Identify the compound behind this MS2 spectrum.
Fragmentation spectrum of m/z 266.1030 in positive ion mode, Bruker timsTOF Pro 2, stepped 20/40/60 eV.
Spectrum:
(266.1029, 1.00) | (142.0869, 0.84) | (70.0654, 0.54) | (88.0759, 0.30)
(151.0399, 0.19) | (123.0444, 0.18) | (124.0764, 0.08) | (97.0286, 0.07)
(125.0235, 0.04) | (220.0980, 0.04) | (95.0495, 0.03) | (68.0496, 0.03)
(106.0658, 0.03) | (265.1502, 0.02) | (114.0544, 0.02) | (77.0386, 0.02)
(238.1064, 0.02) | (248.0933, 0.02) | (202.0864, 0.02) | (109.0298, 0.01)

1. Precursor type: [M+H]+
2. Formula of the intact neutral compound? C13H15NO5
3. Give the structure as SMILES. C1CC(O)CN1C(=O)C1COc2ccc(O)cc2O1
